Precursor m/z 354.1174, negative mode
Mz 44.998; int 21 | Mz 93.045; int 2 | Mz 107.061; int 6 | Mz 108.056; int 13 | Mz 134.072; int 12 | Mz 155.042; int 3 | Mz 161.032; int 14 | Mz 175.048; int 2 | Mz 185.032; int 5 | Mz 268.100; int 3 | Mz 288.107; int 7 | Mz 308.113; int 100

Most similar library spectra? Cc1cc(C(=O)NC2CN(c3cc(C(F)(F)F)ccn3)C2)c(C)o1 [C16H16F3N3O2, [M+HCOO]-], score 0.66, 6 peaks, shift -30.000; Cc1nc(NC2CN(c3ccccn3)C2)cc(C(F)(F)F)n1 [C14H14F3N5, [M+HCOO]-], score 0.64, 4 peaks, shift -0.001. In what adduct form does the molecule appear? [M+HCOO]-. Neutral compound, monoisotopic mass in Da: 309.1201. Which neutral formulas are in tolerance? C11H20F5NOS (+2.0 ppm), C16H20FNO2S (-2.2 ppm), C14H14F3N5 (-3.0 ppm), C9H20N5O5P (-3.3 ppm), C8H19ClF3N5O2 (+4.1 ppm); 15 CHNOPSFCl formulas within 5 ppm. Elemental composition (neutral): C14H14F3N5. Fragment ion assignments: 185.032 C8H4F3N2-; 161.032 C6H4F3N2-; 134.072 C7H8N3-; 108.056 C5H6N3-; 107.061 C6H7N2-. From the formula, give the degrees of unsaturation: 9. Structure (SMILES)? Cc1cc(NC2CN(c3cc(C(F)(F)F)ccn3)C2)ncn1. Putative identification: 6-methyl-N-{1-[4-(trifluoromethyl)pyridin-2-yl]azetidin-3-yl}pyrimidin-4-amine. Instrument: Orbitrap ID-X. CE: NCE 15/20/60 merged.
